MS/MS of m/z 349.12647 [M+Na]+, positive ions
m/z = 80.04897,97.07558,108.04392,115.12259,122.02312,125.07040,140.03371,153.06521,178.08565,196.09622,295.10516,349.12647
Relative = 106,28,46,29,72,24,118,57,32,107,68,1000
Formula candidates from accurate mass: C11H19N8O2P (+1.2 ppm), C17H18N4O3 (-2.0 ppm), C16H26Cl2F2 (-2.2 ppm), C14H24F2O4S (+2.8 ppm), C7H19ClF4N8 (+4.6 ppm); 26 CHNOPSFCl formulas within 5 ppm. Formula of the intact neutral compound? C17H18N4O3. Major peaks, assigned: 108.04392 C6H6NO+, 80.04897 C5H6N+. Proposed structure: CC(C)Cn1cccc(-c2nc(Cn3ccccc3=O)no2)c1=O. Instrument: Orbitrap ID-X. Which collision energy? merged NCE 20/45/60.
